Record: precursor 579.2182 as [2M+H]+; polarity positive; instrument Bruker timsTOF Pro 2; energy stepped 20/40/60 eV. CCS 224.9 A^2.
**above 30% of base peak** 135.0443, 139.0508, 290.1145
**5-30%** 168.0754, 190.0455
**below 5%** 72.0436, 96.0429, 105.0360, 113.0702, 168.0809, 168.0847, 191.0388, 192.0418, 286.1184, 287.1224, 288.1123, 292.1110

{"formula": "C14H15N3O4", "smiles": "Cc1cc(CNC(=O)NCc2ccc3c(c2)OCO3)on1", "name": "1-[(1,3-dioxaindan-5-yl)methyl]-3-[(3-methyl-1,2-oxazol-5-yl)methyl]urea"}
